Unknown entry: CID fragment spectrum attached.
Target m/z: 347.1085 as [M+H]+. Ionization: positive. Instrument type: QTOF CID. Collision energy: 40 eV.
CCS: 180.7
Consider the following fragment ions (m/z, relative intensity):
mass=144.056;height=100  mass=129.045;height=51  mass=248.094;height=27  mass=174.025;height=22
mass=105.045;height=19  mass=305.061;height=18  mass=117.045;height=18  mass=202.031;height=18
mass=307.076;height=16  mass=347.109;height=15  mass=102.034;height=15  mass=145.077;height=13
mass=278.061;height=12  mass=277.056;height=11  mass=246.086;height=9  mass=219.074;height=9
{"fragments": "307.076 C15H11N6S+, 305.061 C15H9N6S+, 202.031 C9H6N4S+, 129.045 C8H5N2+", "formula": "C18H14N6S", "smiles": "c1cncc(-c2nnc(Sc3cnc4ccccc4n3)n2C2CC2)c1"}
